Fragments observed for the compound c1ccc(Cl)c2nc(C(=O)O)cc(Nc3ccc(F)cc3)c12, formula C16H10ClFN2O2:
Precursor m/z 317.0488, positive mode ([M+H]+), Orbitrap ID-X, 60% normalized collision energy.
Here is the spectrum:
```text
271.044, 100% (C15H9ClFN2+)
236.075, 92% (C15H9FN2+)
150.011, 58%
168.021, 29%
235.067, 20% (C15H8FN2+)
208.056, 14%
270.036, 13% (C15H8ClFN2+)
224.027, 10%
216.067, 8%
166.006, 7%
175.006, 6% (C9H4ClN2+)
```
